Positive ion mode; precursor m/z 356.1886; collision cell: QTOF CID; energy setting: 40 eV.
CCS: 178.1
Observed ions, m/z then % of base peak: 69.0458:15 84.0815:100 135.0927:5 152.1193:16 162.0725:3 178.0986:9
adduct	[M+H]+
formula	C19H22FN5O
rdbe	11
smiles	O=C(NCCc1c[nH]c2cc(F)ccc12)N1CCCCC1c1ncc[nH]1
